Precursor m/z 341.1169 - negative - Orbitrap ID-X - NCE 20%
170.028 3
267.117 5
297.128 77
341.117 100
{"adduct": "[M-H]-", "formula": "C15H22N2O5S", "precursor_ion": "C15H21N2O5S-", "fragments": "297.128 C14H21N2O3S-; 267.117 C13H19N2O2S-; 170.028 C7H8NO2S-", "groups": "carboxylic acid, tertiary amine, sulfonamide, benzene ring", "smiles": "Cc1cc(C(=O)O)ccc1S(=O)(=O)NCCN1CCCOCC1"}
